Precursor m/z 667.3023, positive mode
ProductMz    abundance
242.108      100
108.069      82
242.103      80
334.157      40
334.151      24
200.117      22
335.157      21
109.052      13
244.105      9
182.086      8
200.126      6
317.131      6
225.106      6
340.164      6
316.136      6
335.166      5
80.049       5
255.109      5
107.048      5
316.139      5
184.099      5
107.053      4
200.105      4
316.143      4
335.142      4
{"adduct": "[2M+H]+", "formula": "C20H19N3O2", "precursor_ion": "C40H39N6O4+", "smiles": "C(=O)(Cc1cccc(O)c1)Nc1ccc(NCc2ccccn2)cc1", "name": "2-(3-hydroxyphenyl)-N-(4-{[(pyridin-2-yl)methyl]amino}phenyl)acetamide", "instrument": "Bruker timsTOF Pro 2", "collision_energy": "60 eV", "ccs": "259.0"}
